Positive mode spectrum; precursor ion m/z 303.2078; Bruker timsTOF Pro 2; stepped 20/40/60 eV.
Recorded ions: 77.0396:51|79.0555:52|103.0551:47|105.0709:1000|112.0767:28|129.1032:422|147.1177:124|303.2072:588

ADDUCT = [M+H]+
FORMULA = C18H26N2O2
SMILES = CCC(Cc1cccc(C)c1)C(=O)N1CCOC2CNCC21
